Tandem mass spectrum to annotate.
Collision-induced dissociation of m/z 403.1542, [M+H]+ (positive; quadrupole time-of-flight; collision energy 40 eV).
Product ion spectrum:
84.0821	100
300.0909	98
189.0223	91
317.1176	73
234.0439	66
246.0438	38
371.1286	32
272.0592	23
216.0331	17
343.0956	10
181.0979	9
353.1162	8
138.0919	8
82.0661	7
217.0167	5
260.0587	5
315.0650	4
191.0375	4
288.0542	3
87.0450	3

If [M+H]+ is correct, the neutral compound is 403.1542 - 1.0073 = 402.1469 Da.
Formula: C20H23ClN4O3, +2.6 ppm, RDBE 11 (one of 150 candidates at 10 ppm).
Consistent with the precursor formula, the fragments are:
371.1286 C19H20ClN4O2+, loss of methanol (CH4O)
317.1176 C16H18ClN4O+, loss of C4H6O2
300.0909 C16H15ClN3O+, loss of C4H9NO2
272.0592 C14H11ClN3O+, loss of C6H13NO2
246.0438 C12H9ClN3O+, loss of C8H15NO2
234.0439 C11H9ClN3O+, loss of C9H15NO2
216.0331 C11H7ClN3+, loss of C9H17NO3
189.0223 C10H6ClN2+, loss of C10H18N2O3
84.0821 C5H10N+, loss of C15H14ClN3O3; tetrahydropyridinium (piperidine type)
The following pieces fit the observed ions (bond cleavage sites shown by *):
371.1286 *CCC(=O)N1CCC(NC(=O)c2ccnc(-c3ccc(Cl)cc3)n2)CC1
317.1176 *N1CCC(NC(=O)c2ccnc(-c3ccc(Cl)cc3)n2)CC1
300.0909 *CCC(CC*)NC(=O)c1ccnc(-c2ccc(Cl)cc2)n1
246.0438 *C(*)NC(=O)c1ccnc(-c2ccc(Cl)cc2)n1
Hence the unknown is COCCC(=O)N1CCC(NC(=O)c2ccnc(-c3ccc(Cl)cc3)n2)CC1, corresponding to C20H23ClN4O3.
